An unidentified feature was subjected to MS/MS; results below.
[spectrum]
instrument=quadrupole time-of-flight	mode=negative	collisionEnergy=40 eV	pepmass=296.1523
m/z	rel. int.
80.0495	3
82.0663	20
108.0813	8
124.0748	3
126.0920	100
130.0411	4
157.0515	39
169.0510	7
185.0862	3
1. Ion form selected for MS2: [M-H]-
2. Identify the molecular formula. C16H19N5O
3. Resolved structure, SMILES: N#Cc1c(NCCC(=O)NC2CCCC2)nc2ccccn12
4. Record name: 3-({3-cyanoimidazo[1,2-a]pyridin-2-yl}amino)-N-cyclopentylpropanamide
